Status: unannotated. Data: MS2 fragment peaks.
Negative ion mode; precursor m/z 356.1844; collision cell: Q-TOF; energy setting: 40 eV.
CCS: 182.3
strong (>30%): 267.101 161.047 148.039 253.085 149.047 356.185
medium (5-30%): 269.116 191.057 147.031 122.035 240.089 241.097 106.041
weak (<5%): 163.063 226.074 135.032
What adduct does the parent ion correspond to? [M-H]-. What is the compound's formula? C17H23N7O2. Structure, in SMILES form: CCN1CCOC(CNc2ncnc3onc(C)c23)C1c1cnn(C)c1.
